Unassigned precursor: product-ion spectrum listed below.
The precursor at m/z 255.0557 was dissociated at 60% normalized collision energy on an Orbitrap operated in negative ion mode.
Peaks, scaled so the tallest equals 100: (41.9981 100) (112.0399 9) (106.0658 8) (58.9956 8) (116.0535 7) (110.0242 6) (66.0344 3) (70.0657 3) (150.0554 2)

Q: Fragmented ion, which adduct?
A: [M-H]-
Q: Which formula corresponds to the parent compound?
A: C9H12N4O3S
Q: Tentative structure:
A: O=c1[nH]nc(C(=O)N2CCCSCC2)c(=O)[nH]1
